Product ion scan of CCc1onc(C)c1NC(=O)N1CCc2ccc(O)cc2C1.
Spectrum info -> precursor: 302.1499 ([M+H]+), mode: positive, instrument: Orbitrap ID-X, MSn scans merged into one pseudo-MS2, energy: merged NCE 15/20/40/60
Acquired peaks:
major, above 30% of base peak:
103.0542 [C8H7+],105.0699 [C8H9+],176.0707 [C10H10NO2+]
moderate, 5-30%:
95.0491 [C6H7O+],130.0652 [C9H8N+],133.0648 [C9H9O+],158.0601 [C10H8NO+],302.1500 [C16H20N3O3+]
